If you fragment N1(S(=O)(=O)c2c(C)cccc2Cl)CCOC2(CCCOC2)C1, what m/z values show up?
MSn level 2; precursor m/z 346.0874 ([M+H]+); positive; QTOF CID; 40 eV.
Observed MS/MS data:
| m/z | rel. int. |
|---|---|
| 89.0393 | 4 |
| 97.0659 | 7 |
| 98.0606 | 3 |
| 125.0161 | 100 |
| 153.0217 | 3 |
| 188.9786 | 8 |
